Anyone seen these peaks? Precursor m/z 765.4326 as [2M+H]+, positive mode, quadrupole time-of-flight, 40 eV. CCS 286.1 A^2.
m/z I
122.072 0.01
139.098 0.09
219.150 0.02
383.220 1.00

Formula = C20H26N6O2
Groups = amide, urea, benzene ring
Smiles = O=C(Nc1ccc(C(=O)N2CCCCCC2)cc1)NC1CCCn2ncnc21
